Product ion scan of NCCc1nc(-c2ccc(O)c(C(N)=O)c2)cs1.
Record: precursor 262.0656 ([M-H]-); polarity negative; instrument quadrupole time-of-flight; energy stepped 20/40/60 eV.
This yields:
118.029;6 C7H4NO- / 143.025;3 / 147.998;26 / 149.006;17 / 172.994;10 C9H3NOS- / 174.002;22 C9H4NOS- / 214.020;3 C11H6N2OS- / 219.059;9 C11H11N2OS- / 232.031;4 C11H8N2O2S- / 233.038;4 C11H9N2O2S- / 244.054;7 C12H10N3OS- / 262.066;100 C12H12N3O2S-
